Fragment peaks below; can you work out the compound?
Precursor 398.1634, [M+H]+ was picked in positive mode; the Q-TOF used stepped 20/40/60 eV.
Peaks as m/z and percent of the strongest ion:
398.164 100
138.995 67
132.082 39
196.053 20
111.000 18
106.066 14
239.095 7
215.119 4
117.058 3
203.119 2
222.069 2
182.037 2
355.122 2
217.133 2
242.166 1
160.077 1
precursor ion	C22H25ClN3O2+
formula	C22H24ClN3O2
rdbe	12
smiles	O=C1Nc2ccccc2CCC1N1CCCN(C(=O)c2ccc(Cl)cc2)CC1
